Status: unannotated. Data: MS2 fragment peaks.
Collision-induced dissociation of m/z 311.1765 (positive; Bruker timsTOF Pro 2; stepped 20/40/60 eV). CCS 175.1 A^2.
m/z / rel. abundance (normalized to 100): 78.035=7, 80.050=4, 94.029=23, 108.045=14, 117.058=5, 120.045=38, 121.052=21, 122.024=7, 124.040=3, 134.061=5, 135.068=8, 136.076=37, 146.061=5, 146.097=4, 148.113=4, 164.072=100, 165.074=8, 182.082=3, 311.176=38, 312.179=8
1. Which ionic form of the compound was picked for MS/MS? [M+H]+
2. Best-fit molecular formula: C19H22N2O2
3. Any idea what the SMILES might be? c1c(C)c(C)cc2c1N(C(=O)c1ncccc1OCCC)CC2
